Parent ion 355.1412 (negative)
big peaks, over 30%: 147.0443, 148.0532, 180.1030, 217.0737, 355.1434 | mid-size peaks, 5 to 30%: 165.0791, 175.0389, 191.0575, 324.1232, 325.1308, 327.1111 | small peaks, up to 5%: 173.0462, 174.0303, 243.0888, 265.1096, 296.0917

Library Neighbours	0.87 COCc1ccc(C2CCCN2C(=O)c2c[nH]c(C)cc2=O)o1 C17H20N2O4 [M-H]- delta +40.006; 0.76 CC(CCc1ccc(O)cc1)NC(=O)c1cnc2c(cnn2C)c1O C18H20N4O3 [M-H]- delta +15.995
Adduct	[M-H]-
Candidate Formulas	C18H20N4O4 (+0.1 ppm), C12H21N8O3P (+3.0 ppm), C19H21FN4S (+3.9 ppm), C13H26F2N4OS2 (-8.8 ppm); 69 CHNOPSFCl formulas within 10 ppm
Formula	C18H20N4O4
Rdbe	11
Groups	amide, methoxy, pyridine, pyrrolidine, furan, pyrazole
Smiles	N1(C(=O)c2cnc3c(cnn3C)c2O)CCCC1c1ccc(COC)o1
Instrument	Bruker timsTOF Pro 2
Collision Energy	40 eV
Ccs	188.0
